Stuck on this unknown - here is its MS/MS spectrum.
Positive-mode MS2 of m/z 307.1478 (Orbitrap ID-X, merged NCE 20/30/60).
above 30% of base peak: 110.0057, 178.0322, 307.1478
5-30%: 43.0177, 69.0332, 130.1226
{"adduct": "[M+H]+", "formula": "C16H22N2O2S", "smiles": "Cc1oc(-c2cccs2)nc1CN1CCCC(CCO)C1"}
